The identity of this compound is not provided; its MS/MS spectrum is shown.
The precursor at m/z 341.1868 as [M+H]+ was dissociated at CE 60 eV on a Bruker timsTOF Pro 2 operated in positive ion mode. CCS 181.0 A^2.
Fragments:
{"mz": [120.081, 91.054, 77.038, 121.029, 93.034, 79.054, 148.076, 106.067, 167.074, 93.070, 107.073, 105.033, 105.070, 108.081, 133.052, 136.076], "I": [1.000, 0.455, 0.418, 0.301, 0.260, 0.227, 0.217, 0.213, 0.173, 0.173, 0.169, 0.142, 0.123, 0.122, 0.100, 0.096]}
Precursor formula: C20H25N2O3+. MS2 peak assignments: 121.029 C7H5O2+, 120.081 C8H10N+, 93.034 C6H5O+, 91.054 C7H7+, 77.038 C6H5+. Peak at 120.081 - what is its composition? C8H10N+. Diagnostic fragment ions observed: 105.033 = benzoyl, 77.038 = phenyl. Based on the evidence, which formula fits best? C20H24N2O3. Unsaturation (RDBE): 10. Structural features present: amide, benzene ring. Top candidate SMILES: O(CC(=O)N(c1ccccc1C)C(C)C)c1cccc(C(=O)NC)c1. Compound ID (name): N-methyl-3-{[(2-methylphenyl)(propan-2-yl)carbamoyl]methoxy}benzamide.
